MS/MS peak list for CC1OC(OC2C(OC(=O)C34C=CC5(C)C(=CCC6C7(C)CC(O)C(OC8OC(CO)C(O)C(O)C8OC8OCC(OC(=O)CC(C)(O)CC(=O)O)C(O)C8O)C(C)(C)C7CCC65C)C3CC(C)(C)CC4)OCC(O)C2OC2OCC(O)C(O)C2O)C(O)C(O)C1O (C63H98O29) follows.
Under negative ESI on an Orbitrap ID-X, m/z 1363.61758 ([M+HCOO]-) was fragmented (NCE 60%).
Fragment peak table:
59.01329	25.3 [C2H3O2-]
71.01315	96.6 [C3H3O2-]
73.02879	27.3 [C3H5O2-]
85.02885	81.6 [C4H5O2-]
87.00816	39.3 [C3H3O3-]
89.02379	52.7 [C3H5O3-]
101.02378	58.4 [C4H5O3-]
113.02363	66.4 [C5H5O3-]
125.02359	41.6 [C6H5O3-]
131.03413	71.8 [C5H7O4-]
191.05562	20.5 [C7H11O6-]
439.32092	36.5
487.34222	100.0
